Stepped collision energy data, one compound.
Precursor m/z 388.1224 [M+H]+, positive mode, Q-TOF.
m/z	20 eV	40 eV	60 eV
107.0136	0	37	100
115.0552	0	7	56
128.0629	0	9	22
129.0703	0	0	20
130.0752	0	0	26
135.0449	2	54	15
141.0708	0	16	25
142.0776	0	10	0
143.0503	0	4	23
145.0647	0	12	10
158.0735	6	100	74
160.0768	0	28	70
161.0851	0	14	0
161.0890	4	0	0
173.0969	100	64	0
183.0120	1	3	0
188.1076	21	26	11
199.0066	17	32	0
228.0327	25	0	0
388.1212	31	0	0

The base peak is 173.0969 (C12H13O+) when the collision energy is low and 107.0136 (C6H3O2+) when it is high.
1. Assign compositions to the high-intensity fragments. 199.0066 C8H7O4S+, 188.1076 C12H14NO+, 173.0969 C12H13O+, 161.0851 C10H11NO+, 160.0768 C10H10NO+, 158.0735 C11H10O+, 145.0647 C10H9O+, 143.0503 C10H7O+
2. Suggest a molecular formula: C20H21NO5S
3. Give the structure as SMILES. COc1ccc2c(c1)C1(CC1)CN(S(=O)(=O)c1cccc3c1OCCO3)C2
